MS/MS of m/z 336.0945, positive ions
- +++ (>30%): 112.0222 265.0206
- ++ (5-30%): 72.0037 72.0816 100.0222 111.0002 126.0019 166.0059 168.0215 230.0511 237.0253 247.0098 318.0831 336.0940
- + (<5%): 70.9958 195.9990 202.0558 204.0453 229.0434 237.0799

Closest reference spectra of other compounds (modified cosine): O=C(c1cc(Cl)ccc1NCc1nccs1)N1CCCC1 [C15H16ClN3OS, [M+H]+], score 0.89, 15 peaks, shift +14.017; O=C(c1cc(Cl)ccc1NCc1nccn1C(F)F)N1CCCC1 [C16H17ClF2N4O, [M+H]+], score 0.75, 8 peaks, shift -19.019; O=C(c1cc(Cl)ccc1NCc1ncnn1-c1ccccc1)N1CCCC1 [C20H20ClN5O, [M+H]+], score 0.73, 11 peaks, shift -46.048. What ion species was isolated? [M+H]+. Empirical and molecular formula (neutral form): C16H18ClN3OS. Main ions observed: 318.0831 C16H17ClN3S+, 265.0206 C12H10ClN2OS+, 166.0059 C8H5ClNO+, 112.0222 C5H6NS+, 100.0222 C4H6NS+. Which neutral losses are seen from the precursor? H2O (water) to 318.0831; C4H9N (pyrrolidine) to 265.0206. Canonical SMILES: Cc1csc(CNc2ccc(Cl)cc2C(=O)N2CCCC2)n1. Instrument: Bruker timsTOF Pro 2. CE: stepped 20/40/60 eV. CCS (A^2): 177.2.
